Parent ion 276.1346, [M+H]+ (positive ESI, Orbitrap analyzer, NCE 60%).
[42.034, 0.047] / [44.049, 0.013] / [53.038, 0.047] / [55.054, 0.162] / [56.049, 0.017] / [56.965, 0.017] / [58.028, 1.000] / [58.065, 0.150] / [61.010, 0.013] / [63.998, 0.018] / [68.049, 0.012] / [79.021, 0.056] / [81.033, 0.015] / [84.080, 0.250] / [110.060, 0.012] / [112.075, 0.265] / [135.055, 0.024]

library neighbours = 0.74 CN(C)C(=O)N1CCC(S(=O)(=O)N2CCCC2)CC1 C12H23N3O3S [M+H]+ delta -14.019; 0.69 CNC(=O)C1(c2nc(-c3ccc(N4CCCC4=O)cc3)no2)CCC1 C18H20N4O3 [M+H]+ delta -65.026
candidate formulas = C14H17N3O3 (+1.2 ppm), C11H18FN3O4 (-2.9 ppm), C8H18N7O2P (+5.0 ppm); 10 CHNOPSFCl formulas within 5 ppm
formula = C14H17N3O3
precursor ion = C14H18N3O3+
fragments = 112.075 C6H10NO+; 84.080 C5H10N+; 58.065 C3H8N+; 58.028 C2H4NO+; 55.054 C4H7+
groups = amide; furan
name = 1-[3-(2,5-dimethylfuran-3-yl)-1,2,4-oxadiazol-5-yl]-N-methylcyclobutane-1-carboxamide
smiles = c1(C)cc(-c2noc(C3(C(=O)NC)CCC3)n2)c(C)o1
